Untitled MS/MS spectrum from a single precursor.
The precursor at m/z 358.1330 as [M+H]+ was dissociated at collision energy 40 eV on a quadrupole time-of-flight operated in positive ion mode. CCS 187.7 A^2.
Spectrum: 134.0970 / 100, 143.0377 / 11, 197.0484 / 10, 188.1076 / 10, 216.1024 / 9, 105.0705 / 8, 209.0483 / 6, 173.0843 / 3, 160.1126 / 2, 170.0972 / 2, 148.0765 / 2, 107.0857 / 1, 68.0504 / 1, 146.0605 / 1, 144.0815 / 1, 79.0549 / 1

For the [M+H]+ case the neutral comes to 358.1330 - 1.0073 = 357.1257 Da.
Accurate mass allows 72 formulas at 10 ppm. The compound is C19H20ClN3O2 (+3.7 ppm, 11 rings plus double bonds).
Identify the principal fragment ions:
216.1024 C13H14NO2+, loss of C6H7ClN2
209.0483 C10H10ClN2O+, loss of C9H11NO
197.0484 C9H10ClN2O+, loss of C10H11NO
188.1076 C12H14NO+, loss of C7H7ClN2O
143.0377 C6H8ClN2+, loss of C13H13NO2
134.0970 C9H12N+, loss of C10H9ClN2O2
105.0705 C8H9+, loss of C11H12ClN3O2
Conclusion: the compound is Cc1cccc(N2CC(C(=O)N(C)c3ccc(Cl)cn3)CC2=O)c1C, formula C19H20ClN3O2.
